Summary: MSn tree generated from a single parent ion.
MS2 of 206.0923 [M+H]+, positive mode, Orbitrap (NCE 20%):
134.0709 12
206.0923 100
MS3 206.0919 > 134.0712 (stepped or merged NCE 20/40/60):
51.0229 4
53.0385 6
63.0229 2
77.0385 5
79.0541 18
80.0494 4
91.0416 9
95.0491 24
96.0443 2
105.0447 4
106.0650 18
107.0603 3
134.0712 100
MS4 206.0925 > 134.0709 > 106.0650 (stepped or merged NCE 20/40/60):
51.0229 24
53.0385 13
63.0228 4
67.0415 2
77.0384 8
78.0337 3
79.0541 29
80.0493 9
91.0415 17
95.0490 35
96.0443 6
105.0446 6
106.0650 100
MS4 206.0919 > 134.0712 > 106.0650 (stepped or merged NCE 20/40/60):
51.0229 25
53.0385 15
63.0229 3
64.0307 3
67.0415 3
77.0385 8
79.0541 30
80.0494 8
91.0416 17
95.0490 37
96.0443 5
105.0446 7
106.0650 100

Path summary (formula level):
C10H12N3O2+ -(C3H4O2)-> C7H8N3+ -(N2)-> C7H8N+
C10H12N3O2+ -(C3H4O2)-> C7H8N3+ -(N2)-> C7H8N+
Formula: C10H11N3O2
Smiles: c12ncc(C)cc1cn(CCC(=O)O)n2
